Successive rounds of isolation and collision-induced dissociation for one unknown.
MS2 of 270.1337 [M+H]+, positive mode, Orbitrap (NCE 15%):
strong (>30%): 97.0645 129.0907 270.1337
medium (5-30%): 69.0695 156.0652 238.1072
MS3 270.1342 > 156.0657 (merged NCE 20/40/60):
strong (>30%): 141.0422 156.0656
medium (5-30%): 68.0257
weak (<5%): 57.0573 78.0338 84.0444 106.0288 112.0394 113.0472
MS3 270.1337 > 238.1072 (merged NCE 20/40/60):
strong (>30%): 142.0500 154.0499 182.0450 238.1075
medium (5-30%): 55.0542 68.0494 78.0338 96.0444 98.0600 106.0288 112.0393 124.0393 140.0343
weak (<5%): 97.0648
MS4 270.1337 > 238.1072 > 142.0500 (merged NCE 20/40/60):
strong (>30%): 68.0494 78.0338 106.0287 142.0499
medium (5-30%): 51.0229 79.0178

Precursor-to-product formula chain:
C13H20NO5+ -(C6H10O2)-> C7H10NO3+
C13H20NO5+ -(CH4O)-> C12H16NO4+ -(C6H8O)-> C6H8NO3+
1. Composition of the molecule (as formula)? C13H19NO5
2. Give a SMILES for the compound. COC(O)(CC(C)C)C1Oc2cc(C)[nH]c(=O)c2O1
